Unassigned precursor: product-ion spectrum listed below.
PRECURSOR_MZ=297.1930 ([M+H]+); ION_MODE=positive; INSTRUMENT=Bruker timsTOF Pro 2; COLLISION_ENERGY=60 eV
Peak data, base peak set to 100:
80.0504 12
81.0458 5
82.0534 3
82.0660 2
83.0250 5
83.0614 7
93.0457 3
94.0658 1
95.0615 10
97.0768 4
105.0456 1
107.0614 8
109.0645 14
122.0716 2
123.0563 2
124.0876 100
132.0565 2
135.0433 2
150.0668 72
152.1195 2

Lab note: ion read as [M+H]+, so M = 297.1930 - 1.0073 = 296.1857 Da.
formula_candidates=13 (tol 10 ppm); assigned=C14H24N4O3; error=+3.0 ppm; rdbe=5
How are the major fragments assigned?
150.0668 C7H8N3O+, loss of C7H17NO2
124.0876 C6H10N3+, loss of C8H15NO3
107.0614 C6H7N2+, loss of C8H18N2O3
95.0615 C5H7N2+, loss of C9H18N2O3
80.0504 C5H6N+, loss of C9H19N3O3
Record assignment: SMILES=COCCC(CO)NC(=O)Nc1cc(C2CCC2)nn1C; formula=C14H24N4O3
Spatial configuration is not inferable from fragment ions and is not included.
